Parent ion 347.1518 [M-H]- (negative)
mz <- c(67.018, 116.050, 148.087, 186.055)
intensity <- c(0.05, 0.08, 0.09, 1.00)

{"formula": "C20H20N4O2", "precursor_ion": "C20H19N4O2-", "smiles": "Cc1cc(N2CC3C(=O)N(c4ccccc4)C(=O)C3C2)nc(C2CC2)n1", "instrument": "Orbitrap ID-X", "collision_energy": "merged NCE 20/45/60"}
